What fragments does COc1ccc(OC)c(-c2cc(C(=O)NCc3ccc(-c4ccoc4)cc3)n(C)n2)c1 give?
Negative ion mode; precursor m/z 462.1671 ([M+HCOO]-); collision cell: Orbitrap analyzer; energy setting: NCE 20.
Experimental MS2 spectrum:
[44.998] 0.44, [198.055] 0.05 "C12H8NO2-", [217.098] 0.06 "C12H13N2O2-", [394.082] 0.04, [416.161] 1.00 "C24H22N3O4-".
